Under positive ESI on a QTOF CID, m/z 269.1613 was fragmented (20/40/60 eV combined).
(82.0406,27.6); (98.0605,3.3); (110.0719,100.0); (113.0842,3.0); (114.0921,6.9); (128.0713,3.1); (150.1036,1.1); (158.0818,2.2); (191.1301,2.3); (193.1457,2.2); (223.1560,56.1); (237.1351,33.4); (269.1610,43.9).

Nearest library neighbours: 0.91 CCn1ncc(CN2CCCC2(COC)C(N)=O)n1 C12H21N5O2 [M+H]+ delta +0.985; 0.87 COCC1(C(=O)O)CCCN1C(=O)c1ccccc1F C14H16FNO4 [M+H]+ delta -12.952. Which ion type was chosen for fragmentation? [M+H]+. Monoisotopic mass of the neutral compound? 268.1535. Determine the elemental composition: C12H20N4O3. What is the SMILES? n1cc(CN2CCCC2(COC)C(=O)O)nn1CC.
